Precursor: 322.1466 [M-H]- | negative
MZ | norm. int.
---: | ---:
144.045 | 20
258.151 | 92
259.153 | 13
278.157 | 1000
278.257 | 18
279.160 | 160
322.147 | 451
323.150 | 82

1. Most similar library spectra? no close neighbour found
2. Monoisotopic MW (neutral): 323.1533
3. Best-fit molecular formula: C17H22FNO4
4. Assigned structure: CCCC1(COC)CCCN1C(=O)c1ccc(C(=O)O)cc1F
5. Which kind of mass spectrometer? Bruker timsTOF Pro 2
6. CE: 20 eV
7. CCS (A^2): 185.3
